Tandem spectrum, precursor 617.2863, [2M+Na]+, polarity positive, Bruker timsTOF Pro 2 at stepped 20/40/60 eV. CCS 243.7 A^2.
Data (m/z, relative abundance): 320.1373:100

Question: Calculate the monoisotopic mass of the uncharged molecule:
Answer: 297.1477
Question: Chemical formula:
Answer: C17H19N3O2
Question: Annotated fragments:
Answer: 320.1373 C17H19N3NaO2+
